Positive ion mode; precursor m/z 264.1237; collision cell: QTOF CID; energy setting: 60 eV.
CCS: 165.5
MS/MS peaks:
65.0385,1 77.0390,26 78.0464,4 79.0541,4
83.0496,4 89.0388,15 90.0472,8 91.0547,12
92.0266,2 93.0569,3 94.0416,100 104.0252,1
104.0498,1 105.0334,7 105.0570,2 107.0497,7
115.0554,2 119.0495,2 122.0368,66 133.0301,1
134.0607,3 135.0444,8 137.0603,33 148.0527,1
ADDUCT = [M+H]+
NEUTRAL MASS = 263.1158
PRECURSOR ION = C14H18NO4+
FRAGMENTS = 137.0603 C8H9O2+; 135.0444 C8H7O2+; 122.0368 C7H6O2+; 94.0416 C6H6O+; 91.0547 C7H7+; 90.0472 C7H6+; 89.0388 C7H5+; 77.0390 C6H5+
FORMULA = C14H17NO4
GROUPS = carboxylic acid; amide; methoxy; benzene ring
SMILES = COc1cc(CNC(=O)C2CC2C)ccc1C(=O)O
